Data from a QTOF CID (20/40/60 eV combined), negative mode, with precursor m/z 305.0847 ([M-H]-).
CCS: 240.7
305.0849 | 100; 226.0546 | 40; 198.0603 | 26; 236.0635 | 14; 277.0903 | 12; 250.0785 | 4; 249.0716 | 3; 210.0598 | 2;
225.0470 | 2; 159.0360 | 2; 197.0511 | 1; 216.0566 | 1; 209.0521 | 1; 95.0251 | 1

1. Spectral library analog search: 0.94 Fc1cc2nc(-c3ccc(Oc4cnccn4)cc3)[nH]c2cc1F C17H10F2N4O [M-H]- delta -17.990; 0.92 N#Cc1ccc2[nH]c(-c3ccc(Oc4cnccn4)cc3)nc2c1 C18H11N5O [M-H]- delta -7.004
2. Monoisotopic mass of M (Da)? 306.0917
3. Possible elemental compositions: C17H11FN4O (+0.9 ppm), C8H17ClF2N4O4 (+4.4 ppm), C9H18ClF3N4S (+8.8 ppm); 52 CHNOPSFCl formulas within 10 ppm
4. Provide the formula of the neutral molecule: C17H11FN4O
5. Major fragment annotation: 277.0903 C16H10FN4-, 226.0546 C13H7FN2O-, 198.0603 C12H7FN2-
6. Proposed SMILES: c1(Oc2ccc(-c3nc4ccc(F)cc4[nH]3)cc2)cnccn1
